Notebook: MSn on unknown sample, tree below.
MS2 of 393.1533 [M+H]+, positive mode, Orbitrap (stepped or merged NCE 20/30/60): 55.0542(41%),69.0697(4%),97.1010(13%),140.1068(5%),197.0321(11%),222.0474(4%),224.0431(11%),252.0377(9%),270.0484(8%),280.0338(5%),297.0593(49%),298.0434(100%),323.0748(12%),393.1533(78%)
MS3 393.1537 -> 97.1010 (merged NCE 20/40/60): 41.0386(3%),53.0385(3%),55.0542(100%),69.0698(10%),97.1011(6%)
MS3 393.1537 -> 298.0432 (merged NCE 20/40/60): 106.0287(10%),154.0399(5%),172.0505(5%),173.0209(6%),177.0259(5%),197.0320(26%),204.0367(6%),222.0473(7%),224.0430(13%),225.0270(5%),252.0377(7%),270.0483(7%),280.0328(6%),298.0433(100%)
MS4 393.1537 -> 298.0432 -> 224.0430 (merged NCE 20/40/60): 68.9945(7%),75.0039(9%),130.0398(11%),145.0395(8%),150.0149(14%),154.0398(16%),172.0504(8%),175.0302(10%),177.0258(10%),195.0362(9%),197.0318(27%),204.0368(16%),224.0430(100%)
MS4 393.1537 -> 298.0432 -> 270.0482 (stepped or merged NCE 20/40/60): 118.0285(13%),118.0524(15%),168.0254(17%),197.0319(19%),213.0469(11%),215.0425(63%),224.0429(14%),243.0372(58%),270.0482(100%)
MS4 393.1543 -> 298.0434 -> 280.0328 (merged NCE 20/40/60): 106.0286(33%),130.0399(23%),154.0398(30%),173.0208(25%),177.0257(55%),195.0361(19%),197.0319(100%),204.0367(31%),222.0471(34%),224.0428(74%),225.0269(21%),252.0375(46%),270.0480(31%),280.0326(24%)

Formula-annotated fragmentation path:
C19H20F3N4O2+ -(C12H7F3N4O2)-> C7H13+
C19H20F3N4O2+ -(C4H14FN)-> C15H6F2N3O2+ -(CO)-> C14H6F2N3O+
C19H20F3N4O2+ -(C4H14FN)-> C15H6F2N3O2+ -(H2O)-> C15H4F2N3O+
Best-fit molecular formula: C19H19F3N4O2. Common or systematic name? (2,6-dimethylpiperidin-1-yl)[5-(furan-2-yl)-7-(trifluoromethyl)pyrazolo[1,5-a]pyrimidin-2-yl]methanone. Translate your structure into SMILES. CC1CCCC(C)N1C(=O)c1cc2nc(-c3ccco3)cc(C(F)(F)F)n2n1.
